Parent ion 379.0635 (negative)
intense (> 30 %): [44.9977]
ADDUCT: [M+HCOO]-
CANDIDATE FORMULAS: C11H20ClFO6S (-0.1 ppm), C12H18N2O5S2 (-1.2 ppm), C18H8F2N4O (-4.0 ppm), C16H16ClN2O2P (+4.5 ppm), C11H21F2O3PS2 (+4.5 ppm); 52 CHNOPSFCl formulas within 5 ppm
FORMULA: C12H18N2O5S2
RDBE: 5
GROUPS: sulfone, alcohol, sulfonamide, pyridine
SMILES: n1cc(S(=O)(=O)N2CCCC(O)CC2)ccc1S(C)(=O)=O
INSTRUMENT: Orbitrap ID-X
COLLISION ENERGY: NCE 60
